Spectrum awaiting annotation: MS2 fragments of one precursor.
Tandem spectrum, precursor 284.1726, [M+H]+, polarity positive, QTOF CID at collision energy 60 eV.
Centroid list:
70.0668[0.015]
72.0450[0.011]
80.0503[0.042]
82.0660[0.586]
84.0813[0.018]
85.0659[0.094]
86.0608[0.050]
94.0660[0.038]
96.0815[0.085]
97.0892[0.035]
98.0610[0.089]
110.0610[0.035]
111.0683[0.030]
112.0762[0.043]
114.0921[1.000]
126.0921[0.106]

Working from [M+H]+: M = 284.1726 - 1.0073 = 283.1653 Da.
Q: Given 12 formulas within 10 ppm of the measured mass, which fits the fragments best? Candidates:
C9H22FN5O4 -0.9 ppm, 60%
C10H26N3O4P -2.7 ppm, 55%
C12H21N5O3 +3.1 ppm, 100%
C7H22ClN9O +6.1 ppm, 54%
C7H19F2N9O -9.7 ppm, 98%
Coverage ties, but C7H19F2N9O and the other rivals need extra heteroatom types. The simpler C12H21N5O3 is right (+3.1 ppm; RDBE 5).
My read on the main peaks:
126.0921 C7H12NO+, loss of C5H10N4O2
114.0921 C6H12NO+, loss of C6H10N4O2
98.0610 C5H8NO+, loss of C7H14N4O2
85.0659 C5H9O+, loss of C7H13N5O2
82.0660 C5H8N+, loss of C7H14N4O3
Product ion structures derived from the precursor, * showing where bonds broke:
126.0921 *CN1CCCC1(*)COC
114.0921 *N1CCCC1(*)COC
Assigned: 1-{[3-(dimethylamino)-1,2,4-oxadiazol-5-yl]methyl}-2-(methoxymethyl)pyrrolidine-2-carboxamide / C12H21N5O3 / n1c(N(C)C)noc1CN1CCCC1(COC)C(N)=O
